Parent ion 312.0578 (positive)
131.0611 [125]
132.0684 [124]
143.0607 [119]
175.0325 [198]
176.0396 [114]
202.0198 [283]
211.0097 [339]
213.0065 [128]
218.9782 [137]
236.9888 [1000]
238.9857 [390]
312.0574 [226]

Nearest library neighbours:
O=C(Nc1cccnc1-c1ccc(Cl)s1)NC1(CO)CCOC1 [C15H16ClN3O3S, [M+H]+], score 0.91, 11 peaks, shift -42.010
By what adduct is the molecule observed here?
[M+H]+
Monoisotopic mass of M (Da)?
311.0495
What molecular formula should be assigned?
C13H14ClN3O2S
Identify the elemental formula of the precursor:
C13H15ClN3O2S+
Assign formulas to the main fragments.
236.9888 C10H6ClN2OS+, 218.9782 C10H4ClN2S+, 211.0097 C9H8ClN2S+, 176.0396 C9H8N2S+, 175.0325 C9H7N2S+
Can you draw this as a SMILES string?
CC(CO)NC(=O)Nc1cccnc1-c1ccc(Cl)s1
Which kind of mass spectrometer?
Bruker timsTOF Pro 2
Which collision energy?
stepped 20/40/60 eV
Collision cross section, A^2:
169.2
